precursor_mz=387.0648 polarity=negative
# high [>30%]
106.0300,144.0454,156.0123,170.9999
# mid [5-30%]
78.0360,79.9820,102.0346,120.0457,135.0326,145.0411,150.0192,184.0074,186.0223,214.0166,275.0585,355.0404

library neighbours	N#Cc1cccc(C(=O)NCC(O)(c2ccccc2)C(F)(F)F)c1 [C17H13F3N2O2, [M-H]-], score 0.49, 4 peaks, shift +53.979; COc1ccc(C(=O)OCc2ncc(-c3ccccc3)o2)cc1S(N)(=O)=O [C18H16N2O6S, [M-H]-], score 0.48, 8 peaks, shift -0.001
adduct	[M-H]-
neutral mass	388.0729
candidate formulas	C14H20F3O5PS (-0.1 ppm), C12H17N6O5PS (+0.5 ppm), C18H16N2O6S (-2.1 ppm), C8H20ClF3N6O2S2 (-2.3 ppm), C10H16F3N6O3PS (+6.8 ppm); 211 CHNOPSFCl formulas within 10 ppm
formula	C18H16N2O6S
precursor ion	C18H15N2O6S-
fragments	184.0074 C7H6NO3S-, 170.9999 C6H5NO3S-, 156.0123 C6H6NO2S-, 144.0454 C9H6NO-, 79.9820 H2NO2S-
name	(5-phenyl-1,3-oxazol-2-yl)methyl 2-methoxy-5-sulfamoylbenzoate
smiles	COc1ccc(S(N)(=O)=O)cc1C(=O)OCc1ncc(-c2ccccc2)o1
instrument	Bruker timsTOF Pro 2
collision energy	40 eV
ccs	190.2
